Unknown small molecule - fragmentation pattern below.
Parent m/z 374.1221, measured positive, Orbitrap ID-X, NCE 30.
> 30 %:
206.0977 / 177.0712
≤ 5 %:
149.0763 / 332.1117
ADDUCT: [M+H]+
FORMULA: C20H20FNO3S
CLASS: Thienopyridines
NAME: Prasugrel
SMILES: c1cccc(C(C(=O)C2CC2)N2CCc3sc(OC(C)=O)cc3C2)c1F
